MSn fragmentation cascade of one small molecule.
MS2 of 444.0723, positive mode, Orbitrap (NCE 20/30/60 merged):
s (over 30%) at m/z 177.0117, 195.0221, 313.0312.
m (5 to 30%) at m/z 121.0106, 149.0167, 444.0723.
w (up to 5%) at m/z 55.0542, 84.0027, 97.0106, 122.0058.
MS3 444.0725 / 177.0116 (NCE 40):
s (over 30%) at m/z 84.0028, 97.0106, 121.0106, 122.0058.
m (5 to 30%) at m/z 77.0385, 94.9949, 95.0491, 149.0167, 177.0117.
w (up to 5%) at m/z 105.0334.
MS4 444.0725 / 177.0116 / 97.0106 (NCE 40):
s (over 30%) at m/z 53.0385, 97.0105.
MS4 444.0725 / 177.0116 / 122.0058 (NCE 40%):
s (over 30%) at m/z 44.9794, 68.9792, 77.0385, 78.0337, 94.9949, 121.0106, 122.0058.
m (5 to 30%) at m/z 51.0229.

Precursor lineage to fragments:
C17H22N3O5S3+, minus C9H17NO4S2 gives C8H5N2OS+, minus C2HNO gives C6H4NS+
Question: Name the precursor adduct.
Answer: [M+H]+
Question: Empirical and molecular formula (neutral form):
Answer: C17H21N3O5S3
Question: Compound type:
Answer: Carboxylic acids and derivatives / Carboxylic acid derivatives
Question: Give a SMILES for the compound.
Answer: CN(C(=O)c1cc(-c2cccs2)n(C2CCS(=O)(=O)C2)n1)C1CCS(=O)(=O)C1
